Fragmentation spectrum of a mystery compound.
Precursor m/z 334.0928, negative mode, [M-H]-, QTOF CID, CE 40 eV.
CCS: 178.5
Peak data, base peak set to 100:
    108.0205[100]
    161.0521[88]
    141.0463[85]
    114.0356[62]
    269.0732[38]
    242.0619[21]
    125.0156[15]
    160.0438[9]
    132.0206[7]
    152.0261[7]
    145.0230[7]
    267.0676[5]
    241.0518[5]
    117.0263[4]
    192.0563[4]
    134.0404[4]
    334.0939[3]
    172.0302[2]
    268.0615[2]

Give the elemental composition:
C15H12F3N5O
Inferred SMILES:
O=C(Nc1cnn(CC(F)F)c1)c1ccc(-n2cccn2)c(F)c1
